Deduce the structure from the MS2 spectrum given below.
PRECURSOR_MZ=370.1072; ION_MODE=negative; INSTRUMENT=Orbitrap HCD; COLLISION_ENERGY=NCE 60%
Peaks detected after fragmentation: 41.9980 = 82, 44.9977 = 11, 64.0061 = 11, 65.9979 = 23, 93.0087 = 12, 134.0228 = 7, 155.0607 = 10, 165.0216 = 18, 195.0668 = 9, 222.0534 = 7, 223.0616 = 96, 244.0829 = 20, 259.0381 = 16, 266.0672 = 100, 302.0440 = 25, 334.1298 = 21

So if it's [M-H]-, the molecule itself is 370.1072 + 1.0073 = 371.1145 Da.
Tolerance 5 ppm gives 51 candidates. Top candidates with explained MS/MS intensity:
C17H18N5O3P -0.7 ppm, 95%
C16H14FN7O3 +0.7 ppm, 95%
C18H18ClN5O2 -1.1 ppm, 100%
C9H20ClFN9O2P -1.4 ppm, 98%
Tied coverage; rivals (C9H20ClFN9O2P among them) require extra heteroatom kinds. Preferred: C18H18ClN5O2, -1.1 ppm, RDBE 12.
MS2 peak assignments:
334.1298 C18H16N5O2-, loss of hydrogen chloride (ClH)
302.0440 C13H9ClN5O2-, loss of C5H8
266.0672 C13H8N5O2-, loss of C5H9Cl
244.0829 C11H10N5O2-, loss of C7H7Cl
41.9980 CNO-, loss of C17H17ClN4O; cyanate
Suggested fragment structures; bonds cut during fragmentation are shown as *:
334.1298 *c1ccccc1CNc1ncc2c(=O)n(C3CCCC3)c(=O)[nH]c2n1
302.0440 *n1c(=O)[nH]c2nc(NCc3ccccc3Cl)ncc2c1=O
266.0672 *c1ccccc1CNc1ncc2c(=O)n(*)c(=O)[nH]c2n1
244.0829 *Nc1ncc2c(=O)n(C3CCCC3)c(=O)[nH]c2n1
Which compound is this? 7-[(2-chlorobenzyl)amino]-3-cyclopentylpyrimido[4,5-d]pyrimidine-2,4(1H,3H)-dione, C18H18ClN5O2, SMILES O=c1[nH]c2nc(NCc3ccccc3Cl)ncc2c(=O)n1C1CCCC1.
